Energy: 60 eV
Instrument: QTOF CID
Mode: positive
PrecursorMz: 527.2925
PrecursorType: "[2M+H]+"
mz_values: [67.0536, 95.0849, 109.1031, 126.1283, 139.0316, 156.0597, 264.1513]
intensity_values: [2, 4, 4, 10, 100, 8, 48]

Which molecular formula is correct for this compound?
C14H18FN3O
Putative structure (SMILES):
O=C(Nc1ccc(F)nc1)N1CC2(CCCCC2)C1
